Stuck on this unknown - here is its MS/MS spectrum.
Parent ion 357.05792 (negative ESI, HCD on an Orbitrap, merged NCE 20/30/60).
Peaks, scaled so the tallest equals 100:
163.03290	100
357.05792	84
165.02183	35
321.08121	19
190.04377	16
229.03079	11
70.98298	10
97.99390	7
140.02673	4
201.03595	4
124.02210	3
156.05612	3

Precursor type [M-H]-; M(neutral) = 357.05792 + 1.0073 = 358.0652 Da.
Mass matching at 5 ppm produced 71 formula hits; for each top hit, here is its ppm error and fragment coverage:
C16H17Cl2FN2O2 +0.2 ppm, 92%
C15H17ClFN2O3P +0.7 ppm, 92%
C17H15ClN4OS -0.9 ppm, 100%
C11H14ClF3N4O4 -1.0 ppm, 92%
C14H13ClF2N4O3 +2.2 ppm, 94%
Highest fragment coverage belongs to C17H15ClN4OS, which deviates by -0.9 ppm and has RDBE 12.
The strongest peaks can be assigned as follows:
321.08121 C17H13N4OS-, loss of hydrogen chloride (ClH)
190.04377 C9H8N3S-, loss of C8H6ClNO
140.02673 C7H7ClN-, loss of C10H7N3OS
97.99390 C3H2N2S-, loss of C14H12ClN2O
Fragments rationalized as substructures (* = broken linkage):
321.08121 *c1cccc(C)c1NC(=O)c1cnc(Nc2cc(C)ccn2)s1
190.04377 *c1cnc(Nc2cc(C)ccn2)s1
140.02673 *Nc1c(C)cccc1Cl
97.99390 *Nc1ncc(*)s1
Best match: Cc1ccnc(Nc2ncc(C(=O)Nc3c(C)cccc3Cl)s2)c1 [C17H15ClN4OS]
